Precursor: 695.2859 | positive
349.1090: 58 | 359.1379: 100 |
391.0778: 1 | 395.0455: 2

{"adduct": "[2M+Na]+", "formula": "C20H20N2O3", "precursor_ion": "C40H40N4NaO6+", "rdbe": "12", "instrument": "Bruker timsTOF Pro 2", "collision_energy": "40 eV", "ccs": "254.3"}
